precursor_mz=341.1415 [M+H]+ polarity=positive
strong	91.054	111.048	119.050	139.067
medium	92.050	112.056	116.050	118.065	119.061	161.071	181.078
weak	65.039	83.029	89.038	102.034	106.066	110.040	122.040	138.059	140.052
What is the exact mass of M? 340.1336. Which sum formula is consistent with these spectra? C18H17FN4O2. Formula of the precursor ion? C18H18FN4O2+. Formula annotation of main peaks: 139.067 C7H8FN2+; 112.056 C6H7FN+; 111.048 C6H6FN+; 92.050 C6H6N+; 91.054 C7H7+. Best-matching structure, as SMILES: CC(=O)Nc1ccc(F)c(NCc2nnc(-c3ccccc3C)o2)c1. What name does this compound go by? N-[4-fluoro-3-({[5-(2-methylphenyl)-1,3,4-oxadiazol-2-yl]methyl}amino)phenyl]acetamide. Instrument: Bruker timsTOF Pro 2. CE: 60 eV. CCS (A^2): 178.3.
